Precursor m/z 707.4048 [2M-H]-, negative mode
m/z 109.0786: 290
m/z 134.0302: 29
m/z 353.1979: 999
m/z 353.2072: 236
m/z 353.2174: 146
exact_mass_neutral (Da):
354.2056
Which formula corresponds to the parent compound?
C20H26N4O2
Elucidated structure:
CC(C)c1[nH]ncc1C(=O)NC1CCN(C(=O)CCc2ccccc2)C1
Structure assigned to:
N-[1-(3-phenylpropanoyl)pyrrolidin-3-yl]-5-(propan-2-yl)-1H-pyrazole-4-carboxamide
MS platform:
Bruker timsTOF Pro 2
CE:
60 eV
Collision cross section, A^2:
275.2
